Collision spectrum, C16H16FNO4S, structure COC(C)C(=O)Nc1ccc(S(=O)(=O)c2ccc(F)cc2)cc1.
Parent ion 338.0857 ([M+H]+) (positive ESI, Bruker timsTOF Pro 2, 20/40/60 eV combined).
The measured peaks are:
252.0499;100, 278.0654;72, 118.0658;65, 119.0733;59, 93.0579;31, 147.0687;22, 95.0297;20, 338.0865;13, 91.0548;13, 158.9916;6, 104.0500;5, 266.0655;5, 132.0448;4, 75.0239;3, 92.0623;3, 106.0653;3, 142.9960;3
